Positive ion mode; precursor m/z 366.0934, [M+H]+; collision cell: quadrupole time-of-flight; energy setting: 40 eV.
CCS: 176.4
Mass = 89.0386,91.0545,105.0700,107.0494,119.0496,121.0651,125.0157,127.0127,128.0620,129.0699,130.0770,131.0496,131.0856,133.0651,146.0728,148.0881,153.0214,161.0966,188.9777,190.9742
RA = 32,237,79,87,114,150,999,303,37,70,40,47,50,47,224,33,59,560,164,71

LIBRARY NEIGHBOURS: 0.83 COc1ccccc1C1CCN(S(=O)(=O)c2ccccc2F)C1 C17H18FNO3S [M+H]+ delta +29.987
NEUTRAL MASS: 365.0852
FORMULA: C18H20ClNO3S
FRAGMENTS: 188.9777 C7H6ClO2S+; 161.0966 C11H13O+; 125.0157 C7H6Cl+; 121.0651 C8H9O+; 119.0496 C8H7O+; 107.0494 C7H7O+; 105.0700 C8H9+; 91.0545 C7H7+
DIAGNOSTIC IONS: 125.0157 = chlorobenzyl; 91.0545 = benzyl/tropylium
SMILES: COc1ccccc1C1CCN(S(=O)(=O)c2cc(Cl)ccc2C)C1
